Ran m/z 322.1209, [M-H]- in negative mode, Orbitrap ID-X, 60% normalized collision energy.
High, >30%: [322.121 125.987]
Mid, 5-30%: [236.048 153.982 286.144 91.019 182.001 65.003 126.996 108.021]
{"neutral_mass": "323.1288", "formula": "C17H22ClNO3", "fragments": "286.144 C17H20NO3-, 236.048 C12H11ClNO2-, 182.001 C8H5ClNO2-, 153.982 C7H3ClO2-, 126.996 C6H4ClO-, 125.987 C6H3ClO-, 91.019 C6H3O-, 65.003 C4HO-", "smiles": "O=C(c1ccc(O)c(Cl)c1)N1CCC(C2CCOCC2)CC1"}
